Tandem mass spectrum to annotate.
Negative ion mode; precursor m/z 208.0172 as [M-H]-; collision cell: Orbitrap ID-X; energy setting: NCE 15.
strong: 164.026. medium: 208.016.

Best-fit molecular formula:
C10H8ClNO2
Contained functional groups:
carboxylic acid, benzene ring, indole, aryl chloride
Compound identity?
5-Chloroindole-3-acetic acid
Top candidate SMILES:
c12cc(Cl)ccc1[nH]cc2CC(=O)O
